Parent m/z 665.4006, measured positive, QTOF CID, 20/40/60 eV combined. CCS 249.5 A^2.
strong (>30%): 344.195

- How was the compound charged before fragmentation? [2M+Na]+
- Formula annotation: C17H27N3O3
- Fragment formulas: 344.195 C17H27N3NaO3+
